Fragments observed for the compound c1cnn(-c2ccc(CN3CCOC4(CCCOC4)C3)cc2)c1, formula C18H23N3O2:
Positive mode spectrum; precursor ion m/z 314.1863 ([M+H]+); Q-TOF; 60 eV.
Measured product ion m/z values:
MID (5-30%): 77.040	89.039	90.047	127.055	142.053	156.069
HIGH (30-100%): 103.055	128.063	130.066	157.077
CCS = 177.7
